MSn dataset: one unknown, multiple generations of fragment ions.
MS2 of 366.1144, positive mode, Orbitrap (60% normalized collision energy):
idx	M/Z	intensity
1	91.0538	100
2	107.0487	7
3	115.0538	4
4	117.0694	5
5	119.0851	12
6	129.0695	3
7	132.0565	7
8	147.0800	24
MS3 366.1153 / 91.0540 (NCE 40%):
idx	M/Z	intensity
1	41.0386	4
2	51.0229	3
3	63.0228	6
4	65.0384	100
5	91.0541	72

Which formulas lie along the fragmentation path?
C21H20NO3S+, minus C14H13NO3S gives C7H7+
Question: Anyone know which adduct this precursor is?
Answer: [M+H-H2O]+
Question: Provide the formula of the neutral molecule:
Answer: C21H21NO4S
Question: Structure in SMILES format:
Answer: COc1ccccc1C1(C(=O)NCC(O)(c2ccoc2)c2cccs2)CC1
